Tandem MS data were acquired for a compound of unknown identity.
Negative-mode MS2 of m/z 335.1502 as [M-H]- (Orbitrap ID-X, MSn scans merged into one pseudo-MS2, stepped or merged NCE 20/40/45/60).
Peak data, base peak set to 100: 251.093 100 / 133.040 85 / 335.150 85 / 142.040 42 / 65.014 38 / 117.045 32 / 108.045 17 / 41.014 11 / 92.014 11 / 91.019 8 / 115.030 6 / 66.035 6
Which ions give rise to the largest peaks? 251.093 C14H11N4O-; 142.040 C8H4N3-; 108.045 C6H6NO-
What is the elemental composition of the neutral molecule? C19H20N4O2
Key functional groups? phenol, aniline nitrogen, benzene ring, pyrimidine
SMILES: c1(NCC2CCCO2)nc(Nc2cccc(O)c2)nc2ccccc12
Name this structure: GNF-Pf-2034
